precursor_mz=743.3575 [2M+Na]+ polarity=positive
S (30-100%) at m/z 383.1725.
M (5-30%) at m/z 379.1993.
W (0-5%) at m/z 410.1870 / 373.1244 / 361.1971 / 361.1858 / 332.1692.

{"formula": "C23H24N2O2", "instrument": "Bruker timsTOF Pro 2", "collision_energy": "40 eV", "ccs": "274.0"}
